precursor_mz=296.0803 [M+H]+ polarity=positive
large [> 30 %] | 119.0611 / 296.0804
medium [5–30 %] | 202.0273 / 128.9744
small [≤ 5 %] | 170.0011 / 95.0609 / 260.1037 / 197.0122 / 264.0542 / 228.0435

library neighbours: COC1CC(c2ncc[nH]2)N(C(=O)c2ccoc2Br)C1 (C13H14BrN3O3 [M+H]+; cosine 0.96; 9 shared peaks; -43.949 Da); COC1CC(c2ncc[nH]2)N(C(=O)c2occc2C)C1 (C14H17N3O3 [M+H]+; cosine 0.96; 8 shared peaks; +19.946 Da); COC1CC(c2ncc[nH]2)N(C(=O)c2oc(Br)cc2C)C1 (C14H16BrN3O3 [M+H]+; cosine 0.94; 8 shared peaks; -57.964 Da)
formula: C13H14ClN3O3
smiles: C1(OC)CC(c2ncc[nH]2)N(C(=O)c2ccoc2Cl)C1
instrument: Bruker timsTOF Pro 2
collision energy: 20 eV
ccs: 162.2
